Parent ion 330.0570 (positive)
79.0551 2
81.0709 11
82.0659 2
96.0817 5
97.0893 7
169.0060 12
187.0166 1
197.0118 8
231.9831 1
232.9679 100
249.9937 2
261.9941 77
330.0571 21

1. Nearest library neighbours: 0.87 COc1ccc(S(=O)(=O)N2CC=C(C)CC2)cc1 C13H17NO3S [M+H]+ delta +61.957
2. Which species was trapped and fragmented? [M+H]+
3. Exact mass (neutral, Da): 329.0489
4. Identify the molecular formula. C14H16ClNO4S
5. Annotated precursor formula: C14H17ClNO4S+
6. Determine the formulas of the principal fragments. 261.9941 C9H9ClNO4S+; 232.9679 C8H6ClO4S+; 169.0060 C8H6ClO2+; 97.0893 C6H11N+; 81.0709 C6H9+
7. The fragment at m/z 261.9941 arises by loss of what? C5H8
8. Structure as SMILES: Cc1c(Cl)cc(S(=O)(=O)N2CC3CC2(C)C3)cc1C(=O)O
9. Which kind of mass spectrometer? Bruker timsTOF Pro 2
10. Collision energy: 20 eV
11. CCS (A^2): 171.8
